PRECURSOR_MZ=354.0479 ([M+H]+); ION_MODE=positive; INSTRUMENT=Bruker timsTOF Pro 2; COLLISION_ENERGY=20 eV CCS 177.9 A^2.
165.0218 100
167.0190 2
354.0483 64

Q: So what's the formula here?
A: C15H13ClFN3O2S
Q: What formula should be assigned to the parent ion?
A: C15H14ClFN3O2S+
Q: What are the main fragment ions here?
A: 165.0218 C8H6ClN2+
Q: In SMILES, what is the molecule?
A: CN(Cc1cn2cc(Cl)ccc2n1)S(=O)(=O)c1ccc(F)cc1
Q: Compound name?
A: N-({6-chloroimidazo[1,2-a]pyridin-2-yl}methyl)-4-fluoro-N-methylbenzene-1-sulfonamide
